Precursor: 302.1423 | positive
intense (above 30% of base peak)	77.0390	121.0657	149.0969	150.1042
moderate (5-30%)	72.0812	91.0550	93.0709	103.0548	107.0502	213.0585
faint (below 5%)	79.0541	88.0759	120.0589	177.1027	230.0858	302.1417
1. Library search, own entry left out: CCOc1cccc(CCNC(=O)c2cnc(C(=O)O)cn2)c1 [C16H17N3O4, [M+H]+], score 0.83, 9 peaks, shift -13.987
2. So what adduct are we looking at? [M+H]+
3. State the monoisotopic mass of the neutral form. 301.1348
4. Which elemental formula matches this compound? C14H23NO4S
5. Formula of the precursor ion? C14H24NO4S+
6. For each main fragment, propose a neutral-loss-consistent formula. 149.0969 C10H13O+, 121.0657 C8H9O+, 77.0390 C6H5+
7. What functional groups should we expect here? alcohol, sulfonamide, benzene ring
8. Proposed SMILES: CCOc1cc(S(=O)(=O)NC(CC)CO)c(C)cc1C
9. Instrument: Bruker timsTOF Pro 2
10. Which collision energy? stepped 20/40/60 eV
11. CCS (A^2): 169.6
